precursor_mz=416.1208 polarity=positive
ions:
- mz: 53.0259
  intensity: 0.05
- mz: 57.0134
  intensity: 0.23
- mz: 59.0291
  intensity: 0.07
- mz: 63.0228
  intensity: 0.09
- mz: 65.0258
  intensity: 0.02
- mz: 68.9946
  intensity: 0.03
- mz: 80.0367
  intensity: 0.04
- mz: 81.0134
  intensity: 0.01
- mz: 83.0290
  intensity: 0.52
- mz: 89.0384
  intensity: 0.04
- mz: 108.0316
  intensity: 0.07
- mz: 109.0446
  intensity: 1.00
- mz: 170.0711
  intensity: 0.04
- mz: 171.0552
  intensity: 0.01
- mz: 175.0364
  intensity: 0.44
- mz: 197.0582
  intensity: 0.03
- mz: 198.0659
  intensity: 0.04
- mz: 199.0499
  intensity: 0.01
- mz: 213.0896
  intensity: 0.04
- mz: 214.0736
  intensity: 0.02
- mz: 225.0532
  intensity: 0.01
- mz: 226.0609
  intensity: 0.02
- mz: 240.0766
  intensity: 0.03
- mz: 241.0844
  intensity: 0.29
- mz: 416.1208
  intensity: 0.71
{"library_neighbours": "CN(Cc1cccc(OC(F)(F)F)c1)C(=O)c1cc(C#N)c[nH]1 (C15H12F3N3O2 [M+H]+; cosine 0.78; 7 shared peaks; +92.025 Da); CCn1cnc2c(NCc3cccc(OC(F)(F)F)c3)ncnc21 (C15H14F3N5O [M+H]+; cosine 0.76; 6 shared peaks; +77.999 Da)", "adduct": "[M+H]+", "candidate_formulas": "C12H22ClF4N3O6 (+0.5 ppm), C11H23ClFN9OS2 (-1.0 ppm), C11H14F5N9O3 (-1.1 ppm), C21H16F3N3O3 (-2.1 ppm), C27H14FN3O (+3.5 ppm); 102 CHNOPSFCl formulas within 5 ppm", "formula": "C21H16F3N3O3", "fragments": "198.0659 C11H8N3O+, 175.0364 C8H6F3O+, 89.0384 C7H5+, 68.9946 CF3+, 63.0228 C5H3+", "smiles": "COc1cccc(-c2cc3c(=O)n(Cc4ccccc4OC(F)(F)F)ccn3n2)c1", "instrument": "Orbitrap ID-X, MSn scans merged into one pseudo-MS2", "collision_energy": "merged NCE 20/40/45/60"}
